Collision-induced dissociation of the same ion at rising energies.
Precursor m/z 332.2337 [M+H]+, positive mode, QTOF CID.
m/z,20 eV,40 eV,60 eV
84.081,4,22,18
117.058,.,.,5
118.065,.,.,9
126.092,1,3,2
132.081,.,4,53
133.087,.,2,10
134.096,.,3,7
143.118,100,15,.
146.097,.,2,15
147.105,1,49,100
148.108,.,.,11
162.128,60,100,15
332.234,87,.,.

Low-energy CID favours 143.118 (C7H15N2O+), whereas high-energy CID favours 147.105 (C10H13N+).
Assigned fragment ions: 162.128 C11H16N+; 147.105 C10H13N+; 146.097 C10H12N+; 143.118 C7H15N2O+; 132.081 C9H10N+; 84.081 C5H10N+. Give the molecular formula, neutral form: C19H29N3O2. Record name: N-(1-{2-[(2,5-diethylphenyl)amino]acetyl}piperidin-3-yl)acetamide. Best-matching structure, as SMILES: CCc1ccc(CC)c(NCC(=O)N2CCCC(NC(C)=O)C2)c1.
